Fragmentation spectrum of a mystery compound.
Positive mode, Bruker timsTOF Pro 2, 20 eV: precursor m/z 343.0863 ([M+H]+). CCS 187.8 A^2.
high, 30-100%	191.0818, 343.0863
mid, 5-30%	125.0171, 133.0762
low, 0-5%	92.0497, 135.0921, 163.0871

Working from [M+H]+: M = 343.0863 - 1.0073 = 342.0790 Da.
Mass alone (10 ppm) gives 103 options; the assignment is C16H14N4O3S, error +1.1 ppm, RDBE 12.
Fragment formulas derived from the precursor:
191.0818 C10H11N2O2+, loss of C6H4N2OS
163.0871 C9H11N2O+, loss of C7H4N2O2S
135.0921 C8H11N2+, loss of C8H4N2O3S
133.0762 C8H9N2+, loss of C8H6N2O3S
125.0171 C5H5N2S+, loss of C11H10N2O3
Structural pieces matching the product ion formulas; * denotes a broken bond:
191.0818 *C1OCC(=O)N(C)C1c1cccnc1
163.0871 *CC(=O)N(C)C(*)c1cccnc1
We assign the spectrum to rac-(5R,6S)-4-methyl-5-(pyridin-3-yl)-6-[3-(thiophen-3-yl)-1,2,4-oxadiazol-5-yl]morpholin-3-one, formula C16H14N4O3S, SMILES CN1C(=O)COC(c2nc(-c3ccsc3)no2)C1c1cccnc1.
